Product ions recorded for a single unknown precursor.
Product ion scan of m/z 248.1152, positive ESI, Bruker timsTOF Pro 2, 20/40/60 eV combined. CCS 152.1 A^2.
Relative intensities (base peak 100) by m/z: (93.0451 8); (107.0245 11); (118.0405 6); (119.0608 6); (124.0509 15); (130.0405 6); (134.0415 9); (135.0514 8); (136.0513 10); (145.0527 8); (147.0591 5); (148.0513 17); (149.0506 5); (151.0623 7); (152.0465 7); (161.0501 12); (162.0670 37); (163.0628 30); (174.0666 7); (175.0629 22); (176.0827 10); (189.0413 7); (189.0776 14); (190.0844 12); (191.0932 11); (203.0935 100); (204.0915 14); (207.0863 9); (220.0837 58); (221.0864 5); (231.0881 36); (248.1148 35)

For [M+H]+ the neutral molecule weighs 248.1152 - 1.0073 = 247.1079.
Note: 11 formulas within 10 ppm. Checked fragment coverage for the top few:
C8H14FN5O3 -0.6 ppm, 63%
C11H13N5O2 +4.0 ppm, 87%
C6H14ClN9 +7.5 ppm, 62%
C6H13F4N5O +9.3 ppm, 56%
C11H13N5O2 (+4.0 ppm, RDBE 8) gives the best fit to the product ions.
Main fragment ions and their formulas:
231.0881 C11H11N4O2+, loss of ammonia (H3N)
220.0837 C9H10N5O2+, loss of ethylene (C2H4)
203.0935 C10H11N4O+, loss of formamide (or NH3 + CO) (CH3NO)
175.0629 C8H7N4O+, loss of C3H7NO
163.0628 C7H7N4O+, loss of C4H7NO
The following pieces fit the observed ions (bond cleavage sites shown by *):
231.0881 *C(=O)CN(c1ncnc2onc(C)c12)C1CC1
220.0837 *C(*)N(CC(N)=O)c1ncnc2onc(C)c12
203.0935 *CN(c1ncnc2onc(C)c12)C1CC1
175.0629 *c1noc2ncnc(N(*)C3CC3)c12
The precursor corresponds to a C11H13N5O2 species with structure Cc1noc2ncnc(N(CC(N)=O)C3CC3)c12.
